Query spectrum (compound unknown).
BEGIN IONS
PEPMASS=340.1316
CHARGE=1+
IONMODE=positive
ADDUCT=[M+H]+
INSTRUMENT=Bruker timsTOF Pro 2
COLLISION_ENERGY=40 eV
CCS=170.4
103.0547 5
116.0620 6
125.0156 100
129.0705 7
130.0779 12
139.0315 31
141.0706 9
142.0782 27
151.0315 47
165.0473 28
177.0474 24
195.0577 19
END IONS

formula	C17H22ClNO4
groups	carboxylic acid; amide; benzene ring; aryl chloride
smiles	C1CC(C(=O)NC(CCC)C(=O)O)(c2ccccc2Cl)CCO1
